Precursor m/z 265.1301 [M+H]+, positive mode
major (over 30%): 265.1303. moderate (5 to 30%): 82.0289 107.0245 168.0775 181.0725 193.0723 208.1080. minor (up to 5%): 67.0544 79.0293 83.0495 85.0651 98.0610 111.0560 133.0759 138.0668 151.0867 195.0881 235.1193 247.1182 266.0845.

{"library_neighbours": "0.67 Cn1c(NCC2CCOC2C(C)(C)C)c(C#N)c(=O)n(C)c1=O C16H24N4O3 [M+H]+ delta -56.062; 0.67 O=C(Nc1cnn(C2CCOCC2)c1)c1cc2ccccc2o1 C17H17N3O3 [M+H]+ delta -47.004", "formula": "C12H16N4O3", "fragments": "208.1080 C10H14N3O2+; 195.0881 C8H11N4O2+; 193.0723 C8H9N4O2+; 181.0725 C7H9N4O2+; 168.0775 C7H10N3O2+; 107.0245 C5H3N2O+", "smiles": "O=c1c(C#N)c(NCC2CCOC2)n(C)c(=O)n1C", "instrument": "Bruker timsTOF Pro 2", "collision_energy": "stepped 20/40/60 eV", "ccs": "157.7"}
